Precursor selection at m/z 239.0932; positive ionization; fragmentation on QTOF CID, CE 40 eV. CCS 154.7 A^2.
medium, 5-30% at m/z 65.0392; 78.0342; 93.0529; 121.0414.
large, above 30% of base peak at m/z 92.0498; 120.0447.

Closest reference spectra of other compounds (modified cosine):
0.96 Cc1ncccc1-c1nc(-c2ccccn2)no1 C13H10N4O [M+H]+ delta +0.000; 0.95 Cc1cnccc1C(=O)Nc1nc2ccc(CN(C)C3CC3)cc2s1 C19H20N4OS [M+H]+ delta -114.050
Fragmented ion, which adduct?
[M+H]+
Formulas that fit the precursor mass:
C13H10N4O (+1.9 ppm), C11H15N2O2P (-5.0 ppm), C7H12F2N4O3 (-7.7 ppm), C10H16F2O2S (+8.5 ppm); 14 CHNOPSFCl formulas within 10 ppm
So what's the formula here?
C13H10N4O
Assign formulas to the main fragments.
92.0498 C6H6N+; 78.0342 C5H4N+
Double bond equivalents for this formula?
11
Give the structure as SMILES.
Cc1ccncc1-c1nc(-c2ccccn2)no1
What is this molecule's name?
4-methyl-3-[3-(pyridin-2-yl)-1,2,4-oxadiazol-5-yl]pyridine
